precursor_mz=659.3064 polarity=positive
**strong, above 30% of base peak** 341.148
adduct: [2M+Na]+
formula: C17H22N2O4
instrument: Bruker timsTOF Pro 2
collision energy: 40 eV
ccs: 241.1
